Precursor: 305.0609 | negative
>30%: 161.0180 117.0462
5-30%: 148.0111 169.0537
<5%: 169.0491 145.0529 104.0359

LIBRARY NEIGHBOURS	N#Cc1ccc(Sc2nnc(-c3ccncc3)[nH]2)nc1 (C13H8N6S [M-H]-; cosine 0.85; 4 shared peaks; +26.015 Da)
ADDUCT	[M-H]-
FORMULA	C15H10N6S
FRAGMENTS	161.0180 C8H5N2S-
SMILES	c1ccc2nc(Sc3nnc(-c4ccncc4)[nH]3)cnc2c1
INSTRUMENT	Bruker timsTOF Pro 2
COLLISION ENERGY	60 eV
CCS	172.4
